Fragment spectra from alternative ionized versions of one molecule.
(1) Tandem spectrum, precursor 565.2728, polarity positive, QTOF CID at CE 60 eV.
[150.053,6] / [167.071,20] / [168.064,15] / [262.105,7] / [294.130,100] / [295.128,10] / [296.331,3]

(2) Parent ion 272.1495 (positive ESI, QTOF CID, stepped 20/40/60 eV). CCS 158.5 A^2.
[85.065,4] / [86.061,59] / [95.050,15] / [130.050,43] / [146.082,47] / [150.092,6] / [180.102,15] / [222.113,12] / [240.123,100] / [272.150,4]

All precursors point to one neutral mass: 271.1418 from 565.2728 as [2M+Na]+; 271.1422 from 272.1495 as [M+H]+.
FORMULA	C13H21NO5
FRAGMENTS	from the [M+H]+ precursor, 240.123 C12H18NO4+, 146.082 C6H12NO3+, 130.050 C5H8NO3+, 95.050 C6H7O+, 86.061 C4H8NO+
NAME	2-{4-[2-(1-methoxycyclobutyl)acetyl]morpholin-3-yl}acetic acid
SMILES	COC1(CC(=O)N2CCOCC2CC(=O)O)CCC1
